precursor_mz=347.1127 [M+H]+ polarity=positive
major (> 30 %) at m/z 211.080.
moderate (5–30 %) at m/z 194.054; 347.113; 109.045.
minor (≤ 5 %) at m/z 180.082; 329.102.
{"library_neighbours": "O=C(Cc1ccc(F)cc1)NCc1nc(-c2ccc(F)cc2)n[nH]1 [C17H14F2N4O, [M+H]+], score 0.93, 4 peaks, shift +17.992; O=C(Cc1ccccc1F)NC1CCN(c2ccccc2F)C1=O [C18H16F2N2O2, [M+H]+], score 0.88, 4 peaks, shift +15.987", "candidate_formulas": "C14H14F4N4O2 (+0.4 ppm), C16H20F2O4S (+1.1 ppm), C13H27ClO4S2 (+4.3 ppm), C12H19F4N2O3P (-4.4 ppm), C19H19FO3S (+4.4 ppm); 48 CHNOPSFCl formulas within 5 ppm", "formula": "C14H14F4N4O2", "precursor_ion": "C14H15F4N4O2+", "smiles": "n1(C)c(C(F)(F)F)nn(CCNC(=O)Cc2ccc(F)cc2)c1=O", "instrument": "Orbitrap ID-X", "collision_energy": "NCE 20"}
